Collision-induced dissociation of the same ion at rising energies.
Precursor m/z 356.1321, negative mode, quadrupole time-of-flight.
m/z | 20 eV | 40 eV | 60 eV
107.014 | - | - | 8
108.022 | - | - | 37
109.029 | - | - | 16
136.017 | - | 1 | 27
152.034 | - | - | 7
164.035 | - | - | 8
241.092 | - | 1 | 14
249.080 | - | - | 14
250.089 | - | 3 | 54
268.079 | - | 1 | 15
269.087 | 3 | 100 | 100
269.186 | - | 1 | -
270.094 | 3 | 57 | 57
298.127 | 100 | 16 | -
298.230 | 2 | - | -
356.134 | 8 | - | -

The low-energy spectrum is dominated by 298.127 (C15H18F2NO3-), the high-energy spectrum by 269.087 (C13H13F2NO3-).
Note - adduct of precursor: [M-H]-. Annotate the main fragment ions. 298.127 C15H18F2NO3-; 270.094 C13H14F2NO3-; 269.087 C13H13F2NO3-; 268.079 C13H12F2NO3-; 250.089 C13H13FNO3-; 249.080 C13H12FNO3-. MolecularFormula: C17H21F2NO5. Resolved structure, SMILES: CCOc1cc(C(=O)N2CCCC(F)(F)CC2)ccc1OCC(=O)O. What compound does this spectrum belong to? 2-[4-(4,4-difluoroazepane-1-carbonyl)-2-ethoxyphenoxy]acetic acid.
